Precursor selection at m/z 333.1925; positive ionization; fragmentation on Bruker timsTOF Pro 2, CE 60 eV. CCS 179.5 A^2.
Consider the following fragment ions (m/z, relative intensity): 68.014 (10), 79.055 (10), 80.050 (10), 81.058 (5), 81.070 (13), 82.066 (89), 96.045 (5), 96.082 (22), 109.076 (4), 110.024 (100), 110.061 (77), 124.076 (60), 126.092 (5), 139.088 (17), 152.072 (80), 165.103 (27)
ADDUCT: [M+H]+
FORMULA: C17H24N4O3
SMILES: C1CCC(c2nnc(C)o2)C(C)N1C(=O)c1nc(C(C)C)oc1C
